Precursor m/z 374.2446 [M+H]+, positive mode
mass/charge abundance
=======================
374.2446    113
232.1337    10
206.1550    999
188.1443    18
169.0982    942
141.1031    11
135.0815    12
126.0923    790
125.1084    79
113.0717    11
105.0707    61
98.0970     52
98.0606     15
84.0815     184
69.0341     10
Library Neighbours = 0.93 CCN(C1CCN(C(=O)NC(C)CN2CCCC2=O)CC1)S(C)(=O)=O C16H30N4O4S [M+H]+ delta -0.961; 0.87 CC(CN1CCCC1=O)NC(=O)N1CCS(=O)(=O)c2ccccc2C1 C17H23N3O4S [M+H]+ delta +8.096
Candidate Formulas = C14H31N9OS (+0.3 ppm), C21H31N3O3 (+2.1 ppm), C11H29F2N9O3 (+3.2 ppm), C15H32N7O2P (+4.9 ppm), C18H32F5NO (-8.3 ppm); 29 CHNOPSFCl formulas within 10 ppm
Formula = C21H31N3O3
Precursor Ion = C21H32N3O3+
Fragments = 206.1550 C13H20NO+, 169.0982 C8H13N2O2+, 126.0923 C7H12NO+, 125.1084 C7H13N2+, 84.0815 C5H10N+
Diagnostic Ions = 84.0815 = tetrahydropyridinium (piperidine type)
Groups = lactam; urea; benzene ring; piperidine
Smiles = Cc1cccc(C)c1OC1CCN(C(=O)NC(C)CN2CCCC2=O)CC1
Instrument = Bruker timsTOF Pro 2
Collision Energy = stepped 20/40/60 eV
Ccs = 199.7
